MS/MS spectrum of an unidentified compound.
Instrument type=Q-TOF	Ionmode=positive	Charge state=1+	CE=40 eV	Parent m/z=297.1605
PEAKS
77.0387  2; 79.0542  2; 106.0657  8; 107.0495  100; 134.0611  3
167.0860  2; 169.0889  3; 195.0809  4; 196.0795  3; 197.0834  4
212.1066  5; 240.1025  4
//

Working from [M+H]+: M = 297.1605 - 1.0073 = 296.1532 Da.
Neutral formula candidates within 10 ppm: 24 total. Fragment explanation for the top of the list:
C11H20N8S +0.2 ppm, 90%
C18H20N2O2 +2.5 ppm, 98%
C13H21ClN6 +5.4 ppm, 88%
C11H17FN8O +7.7 ppm, 98%
C13H18F2N6 -9.7 ppm, 87%
Equal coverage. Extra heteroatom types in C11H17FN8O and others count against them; C18H20N2O2 stands (+2.5 ppm, RDBE 10).
Fragment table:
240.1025 C15H14NO2+, loss of C3H7N
212.1066 C14H14NO+, loss of C4H7NO
197.0834 C13H11NO+, loss of C5H10NO
195.0809 C14H11O+, loss of C4H10N2O
107.0495 C7H7O+, loss of C11H14N2O; hydroxybenzyl
106.0657 C7H8N+, loss of C11H13NO2
Annotation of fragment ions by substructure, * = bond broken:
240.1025 *C(=O)c1ccc(C)c(NCc2ccc(O)cc2)c1
212.1066 *c1ccc(C)c(NCc2ccc(O)cc2)c1
197.0834 *c1ccc(*)c(NCc2ccc(O)cc2)c1
107.0495 *Cc1ccc(O)cc1
Result: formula C18H20N2O2, SMILES Cc1ccc(C(=O)NC2CC2)cc1NCc1ccc(O)cc1
Some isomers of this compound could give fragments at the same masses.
